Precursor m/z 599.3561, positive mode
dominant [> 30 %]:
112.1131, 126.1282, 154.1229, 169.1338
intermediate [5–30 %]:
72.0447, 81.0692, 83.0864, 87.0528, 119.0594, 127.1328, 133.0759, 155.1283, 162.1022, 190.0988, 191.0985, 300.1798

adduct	[2M+H]+
formula	C16H21N5O
groups	amide; benzene ring
smiles	CN(C(=O)Cn1nnc(-c2ccccc2)n1)C1CCCCC1
name	N-cyclohexyl-N-methyl-2-(5-phenyl-2H-1,2,3,4-tetrazol-2-yl)acetamide
instrument	Bruker timsTOF Pro 2
collision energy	60 eV
ccs	249.2
